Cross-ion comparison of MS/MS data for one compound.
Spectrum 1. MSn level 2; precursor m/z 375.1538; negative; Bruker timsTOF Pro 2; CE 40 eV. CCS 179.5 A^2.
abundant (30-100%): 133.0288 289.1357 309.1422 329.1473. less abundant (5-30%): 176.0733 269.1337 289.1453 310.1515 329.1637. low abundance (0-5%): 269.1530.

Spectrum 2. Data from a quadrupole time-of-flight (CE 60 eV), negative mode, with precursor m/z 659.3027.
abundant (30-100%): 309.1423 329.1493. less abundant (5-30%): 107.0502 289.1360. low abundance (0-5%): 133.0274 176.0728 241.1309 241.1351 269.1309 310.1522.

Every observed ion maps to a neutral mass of 330.1556 from 375.1538 as [M+HCOO]-, 330.1550 from 659.3027 as [2M-H]-.
Predicted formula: C16H21F3N2O2. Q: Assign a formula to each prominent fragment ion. from the [M+HCOO]- precursor, 329.1473 C16H20F3N2O2-, 309.1422 C16H19F2N2O2-, 289.1357 C16H18FN2O2-, 133.0288 C8H5O2-. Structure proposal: c1(O)cccc(CC(=O)N2CCN(CC(F)(F)F)CC2(C)C)c1.
